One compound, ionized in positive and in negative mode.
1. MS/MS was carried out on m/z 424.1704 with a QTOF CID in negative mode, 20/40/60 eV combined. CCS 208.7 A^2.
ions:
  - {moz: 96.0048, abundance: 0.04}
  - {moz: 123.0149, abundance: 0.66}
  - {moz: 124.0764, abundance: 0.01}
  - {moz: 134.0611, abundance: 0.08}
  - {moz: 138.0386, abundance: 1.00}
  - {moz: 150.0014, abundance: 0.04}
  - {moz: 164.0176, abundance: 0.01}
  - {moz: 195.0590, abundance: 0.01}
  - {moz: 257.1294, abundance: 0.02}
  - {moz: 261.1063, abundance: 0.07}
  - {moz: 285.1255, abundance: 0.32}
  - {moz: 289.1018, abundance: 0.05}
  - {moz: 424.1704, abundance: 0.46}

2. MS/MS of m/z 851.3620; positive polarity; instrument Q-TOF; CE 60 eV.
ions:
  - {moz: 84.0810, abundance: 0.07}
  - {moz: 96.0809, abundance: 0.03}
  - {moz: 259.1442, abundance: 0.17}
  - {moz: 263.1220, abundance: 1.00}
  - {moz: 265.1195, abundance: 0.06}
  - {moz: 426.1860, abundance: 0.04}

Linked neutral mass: 425.1777 from 424.1704 as [M-H]-; 425.1774 from 851.3620 as [2M+H]+
Which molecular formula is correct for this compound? C23H27N3O3S. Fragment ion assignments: from the [M-H]- precursor, 285.1255 C16H17N2O3-; 261.1063 C14H17N2OS-; 138.0386 C7H8NS-; 134.0611 C8H8NO-; 123.0149 C6H5NS-. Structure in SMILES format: CSc1cccc(NC(=O)CN2CCCCC2C(=O)Nc2ccc3c(c2)CCO3)c1.
